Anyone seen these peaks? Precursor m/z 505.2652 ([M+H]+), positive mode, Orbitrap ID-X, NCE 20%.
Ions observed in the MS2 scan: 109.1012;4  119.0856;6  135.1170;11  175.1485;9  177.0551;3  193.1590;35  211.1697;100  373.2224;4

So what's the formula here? C24H40O11. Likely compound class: Fatty acyl glycosides. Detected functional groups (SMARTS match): ketone, alcohol, glycoside. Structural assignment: CC1=CC(=O)CC(C)(C)C1CCC(C)OC1OC(COC2OCC(O)C(O)C2O)C(O)C(O)C1O. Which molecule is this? 2-Cyclohexen-1-one, 3,5,5-trimethyl-4-(3-((6-O-beta-D-xylopyranosyl-beta-D-glucopyranosyl)oxy)butyl)-.
